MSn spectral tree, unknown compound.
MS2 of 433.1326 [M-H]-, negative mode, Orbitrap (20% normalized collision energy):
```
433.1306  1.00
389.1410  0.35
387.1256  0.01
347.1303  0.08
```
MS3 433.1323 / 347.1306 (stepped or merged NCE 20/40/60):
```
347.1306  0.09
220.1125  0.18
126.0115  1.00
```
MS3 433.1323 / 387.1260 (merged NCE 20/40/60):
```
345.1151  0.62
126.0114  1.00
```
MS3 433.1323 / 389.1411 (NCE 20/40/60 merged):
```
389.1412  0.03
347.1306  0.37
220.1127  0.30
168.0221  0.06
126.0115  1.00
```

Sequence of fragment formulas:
C25H22ClN2O3-, minus C3H2O3 gives C22H20ClN2-
C25H22ClN2O3-, minus CH2O2 gives C24H20ClN2O-
C25H22ClN2O3-, minus CO2 gives C24H22ClN2O-
formula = C25H23ClN2O3
smiles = CC(=O)N1c2ccc(-c3ccc(C(=O)O)cc3)cc2C(Nc2ccc(Cl)cc2)CC1C
